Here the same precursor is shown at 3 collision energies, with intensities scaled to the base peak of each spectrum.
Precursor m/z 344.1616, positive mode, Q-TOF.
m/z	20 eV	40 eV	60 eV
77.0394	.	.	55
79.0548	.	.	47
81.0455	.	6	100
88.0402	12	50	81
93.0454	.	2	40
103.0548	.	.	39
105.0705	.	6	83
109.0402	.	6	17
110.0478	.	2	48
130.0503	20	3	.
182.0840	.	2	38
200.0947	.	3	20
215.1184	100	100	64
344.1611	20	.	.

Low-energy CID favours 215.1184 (C13H15N2O+), whereas high-energy CID favours 81.0455 (C4H5N2+).
Adduct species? [M+H]+. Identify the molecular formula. C18H21N3O4. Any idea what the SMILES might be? COC(=O)NCCC(=O)Nc1cccnc1Oc1cccc(C)c1C.
